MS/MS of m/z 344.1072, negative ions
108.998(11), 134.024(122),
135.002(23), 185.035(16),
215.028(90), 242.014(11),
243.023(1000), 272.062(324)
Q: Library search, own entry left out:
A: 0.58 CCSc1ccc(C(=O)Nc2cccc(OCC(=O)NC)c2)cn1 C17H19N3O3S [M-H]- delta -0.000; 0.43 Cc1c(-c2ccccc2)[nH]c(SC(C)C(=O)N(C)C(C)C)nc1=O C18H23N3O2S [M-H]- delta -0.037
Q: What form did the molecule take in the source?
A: [M-H]-
Q: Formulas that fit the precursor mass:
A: C17H19N3O3S (-0.7 ppm), C20H15F4N (+1.2 ppm), C10H13F6N7 (+2.4 ppm); 72 CHNOPSFCl formulas within 10 ppm
Q: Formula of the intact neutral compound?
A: C17H19N3O3S
Q: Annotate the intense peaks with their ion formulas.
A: 272.062 C14H12N2O2S-, 243.023 C12H7N2O2S-, 215.028 C11H7N2OS-, 134.024 C7H4NO2-
Q: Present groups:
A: amide, thioether, benzene ring, pyridine
Q: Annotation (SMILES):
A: CCSc1ccc(C(=O)Nc2ccc(OCC(=O)NC)cc2)cn1
Q: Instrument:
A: Bruker timsTOF Pro 2
Q: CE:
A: 40 eV
Q: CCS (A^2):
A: 207.2
